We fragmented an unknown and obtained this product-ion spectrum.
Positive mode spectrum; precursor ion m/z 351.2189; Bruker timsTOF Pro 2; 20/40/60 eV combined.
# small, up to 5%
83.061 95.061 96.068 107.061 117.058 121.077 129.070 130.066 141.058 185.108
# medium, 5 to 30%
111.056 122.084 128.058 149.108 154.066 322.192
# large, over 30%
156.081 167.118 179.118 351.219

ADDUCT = [M+H]+
FORMULA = C21H26N4O
SMILES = Cc1cc(CNCC2CCCOC2c2nccn2C)cc2cccnc12
